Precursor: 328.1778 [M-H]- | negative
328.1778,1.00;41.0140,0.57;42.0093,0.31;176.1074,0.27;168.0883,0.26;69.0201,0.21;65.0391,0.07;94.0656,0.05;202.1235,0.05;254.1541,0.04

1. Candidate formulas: C13H28FNO7 (+0.3 ppm), C17H23N5O2 (-0.3 ppm), C9H27N7O4S (+1.7 ppm), C12H24ClN9 (+2.3 ppm), C12H23F4N5O (+3.7 ppm); 13 CHNOPSFCl formulas within 5 ppm
2. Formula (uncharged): C17H23N5O2
3. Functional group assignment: amide, alcohol, benzene ring, piperidine
4. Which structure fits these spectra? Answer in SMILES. O=C(CC(CC)c1ccccc1)N1CCC(O)(c2nn[nH]n2)CC1
5. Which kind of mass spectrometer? Orbitrap ID-X
6. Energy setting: NCE 30
